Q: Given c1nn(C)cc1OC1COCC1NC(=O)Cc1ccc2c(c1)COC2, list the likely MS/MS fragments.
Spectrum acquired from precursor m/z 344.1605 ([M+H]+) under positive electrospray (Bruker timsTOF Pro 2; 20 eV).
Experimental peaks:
high, 30-100%: 344.1610 [C18H22N3O4+] 184.1083 [C8H14N3O2+]
mid, 5-30%: 167.0819 [C8H11N2O2+] 326.1504 [C18H20N3O3+] 133.0652 [C9H9O+]
low, 0-5%: 157.0976 [C7H13N2O2+] 149.0712 [C8H9N2O+] 166.0978 [C8H12N3O+] 140.0822 [C6H10N3O+] 178.0866 [C10H12NO2+]
Collision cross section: 173.2
